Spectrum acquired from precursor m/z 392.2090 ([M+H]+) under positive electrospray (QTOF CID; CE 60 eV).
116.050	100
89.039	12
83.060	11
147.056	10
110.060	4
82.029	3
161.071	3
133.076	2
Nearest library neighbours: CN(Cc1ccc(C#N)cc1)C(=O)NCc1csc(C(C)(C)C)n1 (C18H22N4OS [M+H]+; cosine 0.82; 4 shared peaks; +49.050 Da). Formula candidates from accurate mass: C22H25N5O2 (+2.3 ppm), C18H30FNO7 (+2.8 ppm), C18H31ClFN3O3 (-5.3 ppm), C20H35Cl2NO2 (-7.1 ppm); 63 CHNOPSFCl formulas within 10 ppm. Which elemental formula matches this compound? C22H25N5O2. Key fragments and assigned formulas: 147.056 C8H7N2O+, 116.050 C8H6N+, 110.060 C6H8NO+, 89.039 C7H5+, 83.060 C4H7N2+. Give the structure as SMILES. CN(Cc1cccc(C#N)c1)C(=O)C1CCC(=O)N(C2CC2)C1c1ccnn1C.
